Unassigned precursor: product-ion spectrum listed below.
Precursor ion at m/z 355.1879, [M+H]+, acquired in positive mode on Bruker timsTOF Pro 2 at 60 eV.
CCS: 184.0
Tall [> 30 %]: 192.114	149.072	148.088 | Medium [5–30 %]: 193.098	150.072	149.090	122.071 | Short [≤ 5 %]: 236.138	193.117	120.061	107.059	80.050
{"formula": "C18H22N6O2", "smiles": "CC1Cc2c(C(=O)NCCn3nnc4ccccc43)nn(C)c2C(C)O1"}
